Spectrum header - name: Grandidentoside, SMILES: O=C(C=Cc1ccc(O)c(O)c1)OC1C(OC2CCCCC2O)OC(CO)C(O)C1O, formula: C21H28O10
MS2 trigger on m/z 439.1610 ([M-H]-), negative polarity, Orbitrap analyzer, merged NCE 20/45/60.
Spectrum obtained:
mz: [439.1589, 179.0349, 161.0243, 135.0451, 133.0294, 101.0243, 59.0136]
intensity: [36, 7, 100, 9, 29, 2, 2]
assignment: ["C21H27O10-", "C9H7O4-", "C9H5O3-", "C8H7O2-", "C8H5O2-", "C4H5O3-", "C2H3O2-"]
